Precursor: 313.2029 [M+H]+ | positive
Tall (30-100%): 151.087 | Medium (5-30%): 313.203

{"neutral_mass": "312.1950", "formula": "C18H24N4O", "fragments": "151.087 C8H11N2O+", "rdbe": "9", "groups": "amide; primary amine; benzene ring; pyrrolidine; pyrazole", "smiles": "CC(C)c1nn(C)cc1C(=O)N1CC(N)C(c2ccccc2)C1", "instrument": "Bruker timsTOF Pro 2", "collision_energy": "20 eV", "ccs": "179.1"}
